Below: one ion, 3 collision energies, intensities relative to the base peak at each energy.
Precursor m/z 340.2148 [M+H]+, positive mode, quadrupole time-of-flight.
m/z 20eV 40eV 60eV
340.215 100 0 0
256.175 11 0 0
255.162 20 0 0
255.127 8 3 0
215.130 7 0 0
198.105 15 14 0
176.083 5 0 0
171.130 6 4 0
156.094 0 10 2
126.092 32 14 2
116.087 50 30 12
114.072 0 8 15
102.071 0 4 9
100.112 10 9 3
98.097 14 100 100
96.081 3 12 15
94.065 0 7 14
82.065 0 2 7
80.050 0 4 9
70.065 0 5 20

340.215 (C16H27FN5O2+) is most intense at low collision energy but is overtaken by 98.097 (C6H12N+) at high collision energy.
fragments	198.105 C9H13FN3O+; 156.094 C7H11FN3+; 126.092 C7H12NO+; 116.087 C6H11FN+; 114.072 C6H9FN+; 100.112 C6H14N+; 98.097 C6H12N+; 96.081 C6H10N+
formula	C16H26FN5O2
smiles	C(NC(=O)CN(CC)C1CC1)C1CC(F)CN1Cc1noc(C)n1
